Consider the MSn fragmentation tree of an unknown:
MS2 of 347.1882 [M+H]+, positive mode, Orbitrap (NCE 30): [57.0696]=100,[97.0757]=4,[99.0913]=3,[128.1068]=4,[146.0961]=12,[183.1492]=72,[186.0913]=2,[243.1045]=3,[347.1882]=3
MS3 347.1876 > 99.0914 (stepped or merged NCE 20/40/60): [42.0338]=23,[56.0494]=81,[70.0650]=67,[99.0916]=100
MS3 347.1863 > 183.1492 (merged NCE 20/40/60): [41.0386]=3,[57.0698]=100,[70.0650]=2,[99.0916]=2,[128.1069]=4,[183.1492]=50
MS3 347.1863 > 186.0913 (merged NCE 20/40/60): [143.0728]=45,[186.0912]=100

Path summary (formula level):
C18H24FN4O2+ -(C13H13FN2O2)-> C5H11N2+
C18H24FN4O2+ -(C8H5FN2O)-> C10H19N2O+
formula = C18H23FN4O2
smiles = CC(C)(C)C(=O)N1CCN(Cc2noc(-c3ccc(F)cc3)n2)CC1
